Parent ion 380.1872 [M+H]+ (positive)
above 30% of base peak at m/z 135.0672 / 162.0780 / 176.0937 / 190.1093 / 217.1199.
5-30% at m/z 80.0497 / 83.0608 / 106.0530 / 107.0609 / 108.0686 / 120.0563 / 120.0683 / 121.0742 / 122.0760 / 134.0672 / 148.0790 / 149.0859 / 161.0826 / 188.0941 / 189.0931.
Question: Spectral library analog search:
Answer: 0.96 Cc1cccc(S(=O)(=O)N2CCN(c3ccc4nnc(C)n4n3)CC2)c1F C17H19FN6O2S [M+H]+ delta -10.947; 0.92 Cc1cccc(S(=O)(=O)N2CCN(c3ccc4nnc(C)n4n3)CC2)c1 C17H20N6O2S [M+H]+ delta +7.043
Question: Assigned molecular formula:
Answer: C16H25N7O2S
Question: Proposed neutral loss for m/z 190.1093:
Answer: C7H14N2O2S
Question: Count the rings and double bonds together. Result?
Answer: 8
Question: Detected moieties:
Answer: sulfonamide; piperidine; piperazine
Question: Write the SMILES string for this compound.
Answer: Cc1nnc2ccc(N3CCN(S(=O)(=O)N4CCCC(C)C4)CC3)nn12
Question: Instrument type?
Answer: Bruker timsTOF Pro 2
Question: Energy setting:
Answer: 60 eV
Question: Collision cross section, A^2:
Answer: 188.2
